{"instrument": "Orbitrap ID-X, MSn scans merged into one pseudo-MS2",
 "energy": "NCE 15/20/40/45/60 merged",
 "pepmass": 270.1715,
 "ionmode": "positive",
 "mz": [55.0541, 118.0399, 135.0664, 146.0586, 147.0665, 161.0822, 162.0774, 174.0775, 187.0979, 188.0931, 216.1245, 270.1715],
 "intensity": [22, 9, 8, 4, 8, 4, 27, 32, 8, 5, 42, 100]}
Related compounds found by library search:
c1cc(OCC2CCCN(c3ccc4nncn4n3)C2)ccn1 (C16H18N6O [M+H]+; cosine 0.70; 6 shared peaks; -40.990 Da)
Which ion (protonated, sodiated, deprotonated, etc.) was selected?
[M+H]+
exact_mass_neutral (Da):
269.1640
Identify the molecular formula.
C15H19N5
Q: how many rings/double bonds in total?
9
Translate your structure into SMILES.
C1CC1CN(CC1CC1)c1ncnc2nc(N)ccc12
